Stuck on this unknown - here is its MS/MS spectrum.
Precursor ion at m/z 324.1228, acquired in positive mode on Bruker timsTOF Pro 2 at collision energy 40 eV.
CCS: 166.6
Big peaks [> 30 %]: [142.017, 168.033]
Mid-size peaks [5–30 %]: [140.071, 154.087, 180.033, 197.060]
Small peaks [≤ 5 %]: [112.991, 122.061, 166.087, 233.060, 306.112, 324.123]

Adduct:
[M+H]+
Formula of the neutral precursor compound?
C14H18ClN5O2
Structure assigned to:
1-[1-(5-chloropyrimidin-2-yl)azetidin-3-yl]-N,N-dimethyl-5-oxopyrrolidine-3-carboxamide
Q: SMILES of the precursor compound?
CN(C)C(=O)C1CC(=O)N(C2CN(c3ncc(Cl)cn3)C2)C1
